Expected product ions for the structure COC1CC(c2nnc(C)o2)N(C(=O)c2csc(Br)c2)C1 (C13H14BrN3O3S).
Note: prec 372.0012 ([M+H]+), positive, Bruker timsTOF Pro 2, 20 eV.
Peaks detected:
372.002;27% (C13H15BrN3O3S+)
287.969;54% (C10H11BrNO2S+)
272.934;11%
188.901;100% (C5H2BrOS+)
